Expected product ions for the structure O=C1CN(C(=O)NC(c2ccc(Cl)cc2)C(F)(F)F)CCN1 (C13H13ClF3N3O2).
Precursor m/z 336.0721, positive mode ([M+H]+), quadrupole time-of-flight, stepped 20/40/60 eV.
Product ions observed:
73.0765|4 [C3H9N2+] 99.0557|100 [C4H7N2O+] 101.0716|5 [C4H9N2O+] 127.0507|26 [C5H7N2O2+] 143.0068|36
193.0035|48 [C8H5ClF3+] 243.0747|2 279.0508|8 [C11H11ClF3N2O+] 336.0719|6 [C13H14ClF3N3O2+]
